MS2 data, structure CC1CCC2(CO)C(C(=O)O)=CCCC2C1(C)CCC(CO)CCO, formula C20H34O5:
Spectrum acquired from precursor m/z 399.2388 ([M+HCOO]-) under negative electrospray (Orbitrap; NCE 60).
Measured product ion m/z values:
247.2054 (973) (C17H27O-) | 259.2054 (728) (C18H27O-) | 277.2165 (757) (C18H29O2-) | 317.2100 (659) (C20H29O3-) | 323.2215 (999) (C19H31O4-) | 353.2305 (477) (C20H33O5-)
